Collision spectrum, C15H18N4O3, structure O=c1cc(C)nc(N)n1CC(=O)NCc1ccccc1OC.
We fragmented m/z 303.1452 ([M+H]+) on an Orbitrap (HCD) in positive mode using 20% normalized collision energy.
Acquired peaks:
- above 30% of base peak: 121.0645 166.0610
- 5-30%: 138.0910 303.1459
- below 5%: 138.0660
